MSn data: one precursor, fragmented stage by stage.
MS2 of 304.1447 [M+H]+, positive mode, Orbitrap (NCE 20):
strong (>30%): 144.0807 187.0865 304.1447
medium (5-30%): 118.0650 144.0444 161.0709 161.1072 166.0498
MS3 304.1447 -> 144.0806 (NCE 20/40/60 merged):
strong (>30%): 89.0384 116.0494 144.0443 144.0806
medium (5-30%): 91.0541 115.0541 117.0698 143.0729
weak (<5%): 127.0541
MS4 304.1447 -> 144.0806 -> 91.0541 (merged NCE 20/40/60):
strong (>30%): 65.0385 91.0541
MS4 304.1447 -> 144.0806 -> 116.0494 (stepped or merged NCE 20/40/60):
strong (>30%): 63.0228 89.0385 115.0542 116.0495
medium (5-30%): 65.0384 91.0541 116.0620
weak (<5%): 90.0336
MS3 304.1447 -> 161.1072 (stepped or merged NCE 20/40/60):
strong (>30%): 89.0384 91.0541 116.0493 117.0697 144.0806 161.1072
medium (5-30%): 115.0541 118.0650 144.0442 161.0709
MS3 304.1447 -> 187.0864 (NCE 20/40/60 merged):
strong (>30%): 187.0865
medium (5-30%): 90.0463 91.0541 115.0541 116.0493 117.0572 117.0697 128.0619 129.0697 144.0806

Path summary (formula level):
C19H18N3O+ -(C9H8N2O)-> C10H10N+ -(C3H3N)-> C7H7+
C19H18N3O+ -(C9H8N2O)-> C10H10N+ -(C2H4)-> C8H6N+
C19H18N3O+ -(C9H5NO)-> C10H13N2+
C19H18N3O+ -(C8H7N)-> C11H11N2O+
{"formula": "C19H17N3O", "smiles": "O=C(NN=C1CCCc2ccccc21)c1c[nH]c2ccccc12"}
